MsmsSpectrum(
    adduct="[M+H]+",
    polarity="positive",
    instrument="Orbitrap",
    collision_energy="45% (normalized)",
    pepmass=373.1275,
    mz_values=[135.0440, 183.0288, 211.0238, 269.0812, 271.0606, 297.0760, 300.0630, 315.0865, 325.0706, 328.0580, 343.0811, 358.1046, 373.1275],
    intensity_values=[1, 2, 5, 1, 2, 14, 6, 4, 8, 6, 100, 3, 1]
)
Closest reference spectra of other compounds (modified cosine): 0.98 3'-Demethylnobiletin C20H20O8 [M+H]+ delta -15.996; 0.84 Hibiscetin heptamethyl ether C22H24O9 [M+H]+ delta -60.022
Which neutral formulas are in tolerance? C18H22F2O4S (-1.2 ppm), C20H20O7 (-1.8 ppm), C17H20F3N2O2P (-3.3 ppm); 65 CHNOPSFCl formulas within 5 ppm
Which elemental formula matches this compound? C20H20O7
Formula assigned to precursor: C20H21O7+
Class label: Flavonoids / O-methylated flavonoids
Which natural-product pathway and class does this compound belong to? Shikimates and Phenylpropanoids; Flavonoids
Deduced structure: COc1ccc(-c2cc(=O)c3c(OC)c(OC)c(OC)c(OC)c3o2)cc1
Proposed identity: Tangeretin
Most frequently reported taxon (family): Rutaceae
